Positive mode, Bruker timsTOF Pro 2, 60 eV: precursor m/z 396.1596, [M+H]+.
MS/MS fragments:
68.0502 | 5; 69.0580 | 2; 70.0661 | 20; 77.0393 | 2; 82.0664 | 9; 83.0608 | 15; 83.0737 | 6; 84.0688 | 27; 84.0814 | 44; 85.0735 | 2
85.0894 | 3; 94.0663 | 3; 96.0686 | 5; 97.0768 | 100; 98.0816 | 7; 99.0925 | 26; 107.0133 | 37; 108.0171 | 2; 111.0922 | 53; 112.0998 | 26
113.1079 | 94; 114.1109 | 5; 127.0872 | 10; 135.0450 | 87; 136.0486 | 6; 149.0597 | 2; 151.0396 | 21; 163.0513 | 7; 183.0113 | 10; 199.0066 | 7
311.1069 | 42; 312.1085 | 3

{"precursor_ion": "C18H26N3O5S+", "fragments": "311.1069 C14H19N2O4S+; 135.0450 C8H7O2+; 113.1079 C6H13N2+; 111.0922 C6H11N2+; 107.0133 C6H3O2+; 97.0768 C5H9N2+; 84.0814 C5H10N+; 84.0688 C4H8N2+", "formula": "C18H25N3O5S", "rdbe": "8", "smiles": "c1cc(S(=O)(=O)N2CCN(C(C)C(=O)NCC=C)CC2)cc2c1OCCO2"}
